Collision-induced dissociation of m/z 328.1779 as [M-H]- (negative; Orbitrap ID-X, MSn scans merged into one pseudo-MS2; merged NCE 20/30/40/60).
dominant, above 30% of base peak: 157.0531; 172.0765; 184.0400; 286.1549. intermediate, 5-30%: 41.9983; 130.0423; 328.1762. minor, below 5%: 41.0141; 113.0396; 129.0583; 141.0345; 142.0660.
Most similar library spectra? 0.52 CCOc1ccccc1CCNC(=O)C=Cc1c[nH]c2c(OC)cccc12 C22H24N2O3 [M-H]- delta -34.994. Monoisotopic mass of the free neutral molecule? 329.1852. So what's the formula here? C17H23N5O2. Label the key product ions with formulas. 184.0400 C11H6NO2-; 172.0765 C11H10NO-; 41.9983 CNO-. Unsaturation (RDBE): 9. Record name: H-Arg-4MbetaNA. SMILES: C(N)(CCCN=C(N)N)C(=O)Nc1cc(OC)c2ccccc2c1.
